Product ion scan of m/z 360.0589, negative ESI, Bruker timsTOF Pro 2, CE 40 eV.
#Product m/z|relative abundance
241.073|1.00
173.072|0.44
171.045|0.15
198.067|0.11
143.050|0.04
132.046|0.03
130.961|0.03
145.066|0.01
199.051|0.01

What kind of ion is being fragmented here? [M-H]-. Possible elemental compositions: C15H15N5O2S2 (-1.5 ppm), C10H15F3N3O6P (+3.1 ppm), C13H14F2N3O5P (+6.3 ppm); 123 CHNOPSFCl formulas within 10 ppm. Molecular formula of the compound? C15H15N5O2S2. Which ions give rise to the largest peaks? 198.067 C11H8N3O-, 173.072 C10H9N2O-. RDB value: 11. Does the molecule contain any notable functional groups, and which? amide; phenol; thioether; benzene ring; pyrazole. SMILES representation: CCSc1nnc(NC(=O)c2cc(-c3cc(C)ccc3O)n[nH]2)s1.
